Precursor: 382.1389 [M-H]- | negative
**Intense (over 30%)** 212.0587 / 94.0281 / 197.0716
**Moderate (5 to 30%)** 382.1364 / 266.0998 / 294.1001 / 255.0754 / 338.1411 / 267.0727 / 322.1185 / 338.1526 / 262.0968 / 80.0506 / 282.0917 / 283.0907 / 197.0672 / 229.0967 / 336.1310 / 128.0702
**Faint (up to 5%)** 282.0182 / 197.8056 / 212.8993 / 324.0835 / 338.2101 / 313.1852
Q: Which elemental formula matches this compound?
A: C20H21N3O5
Q: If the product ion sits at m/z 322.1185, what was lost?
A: C2H4O2
Q: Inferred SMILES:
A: n1ccc(OC)cc1C(=O)Nc1ccc(C(=O)N2CCC(C(=O)O)CC2)cc1
Q: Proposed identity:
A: 1-[4-(4-methoxypyridine-2-amido)benzoyl]piperidine-4-carboxylic acid
Q: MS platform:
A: Bruker timsTOF Pro 2
Q: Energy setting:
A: 40 eV
Q: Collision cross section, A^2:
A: 235.4
